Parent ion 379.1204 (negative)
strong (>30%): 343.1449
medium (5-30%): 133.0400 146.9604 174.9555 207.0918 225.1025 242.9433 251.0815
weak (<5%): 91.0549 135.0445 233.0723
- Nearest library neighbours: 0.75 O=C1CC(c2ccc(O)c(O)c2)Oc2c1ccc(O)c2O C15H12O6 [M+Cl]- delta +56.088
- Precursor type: [M+Cl]-
- Candidate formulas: C12H26F2N4OS2 (-1.8 ppm), C17H21ClN6 (-1.8 ppm), C22H20N2O2 (-4.3 ppm), C12H23F3N4O2S (+4.7 ppm); 30 CHNOPSFCl formulas within 5 ppm
- Chemical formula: C22H20N2O2
- Precursor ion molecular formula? C22H20ClN2O2-
- Determine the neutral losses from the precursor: ClH (hydrogen chloride) to 343.1449
- Best-matching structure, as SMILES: c1(C(=O)Nc2ccccc2NC(=O)c2ccccc2C)ccccc1C
- Which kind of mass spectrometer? Orbitrap ID-X
- Energy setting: NCE 15/20/60 merged
